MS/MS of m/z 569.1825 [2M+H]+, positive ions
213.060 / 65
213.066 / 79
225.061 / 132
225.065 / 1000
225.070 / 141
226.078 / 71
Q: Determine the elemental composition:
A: C12H11F3N4O
Q: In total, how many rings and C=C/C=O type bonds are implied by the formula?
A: 8
Q: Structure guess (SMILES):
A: NC(=O)NCc1ccc(-n2ccc(C(F)(F)F)n2)cc1
Q: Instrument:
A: Bruker timsTOF Pro 2
Q: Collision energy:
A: 60 eV
Q: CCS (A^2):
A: 214.1
